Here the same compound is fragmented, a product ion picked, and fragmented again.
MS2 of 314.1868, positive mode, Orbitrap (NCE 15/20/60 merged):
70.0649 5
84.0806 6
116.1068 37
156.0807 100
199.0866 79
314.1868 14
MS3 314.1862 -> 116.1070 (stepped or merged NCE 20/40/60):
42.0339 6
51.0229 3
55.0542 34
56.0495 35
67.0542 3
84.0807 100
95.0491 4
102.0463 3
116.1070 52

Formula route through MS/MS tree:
C18H24N3O2+ -(C12H10N2O)-> C6H14NO+
What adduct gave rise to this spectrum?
[M+H]+
Which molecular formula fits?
C18H23N3O2
Predicted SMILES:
COC1CCN(C(=O)NCCc2cccc3cccnc23)CC1
